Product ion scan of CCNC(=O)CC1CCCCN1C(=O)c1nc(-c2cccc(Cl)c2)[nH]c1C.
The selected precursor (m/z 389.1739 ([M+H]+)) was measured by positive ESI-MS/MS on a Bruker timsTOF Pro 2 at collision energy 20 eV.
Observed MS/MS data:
70.065 23
84.081 56
171.150 250
219.032 67
302.106 470
344.117 999
389.174 680
